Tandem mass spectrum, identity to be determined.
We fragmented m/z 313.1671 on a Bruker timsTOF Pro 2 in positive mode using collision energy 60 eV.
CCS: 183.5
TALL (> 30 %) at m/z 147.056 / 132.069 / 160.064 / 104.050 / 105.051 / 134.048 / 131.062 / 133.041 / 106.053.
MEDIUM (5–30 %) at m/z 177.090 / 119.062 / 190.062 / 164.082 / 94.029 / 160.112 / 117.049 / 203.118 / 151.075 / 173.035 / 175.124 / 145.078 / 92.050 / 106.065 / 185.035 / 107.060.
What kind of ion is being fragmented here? [M+H]+. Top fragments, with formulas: 160.064 C9H8N2O+, 147.056 C8H7N2O+, 134.048 C7H6N2O+, 132.069 C8H8N2+, 104.050 C7H6N+. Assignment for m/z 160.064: C9H8N2O+. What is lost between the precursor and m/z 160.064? C8H13N2O. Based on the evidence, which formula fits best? C17H20N4O2. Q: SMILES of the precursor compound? NC(=O)c1ccc(NC(=O)c2ccc[nH]2)cc1N1CCCCC1.
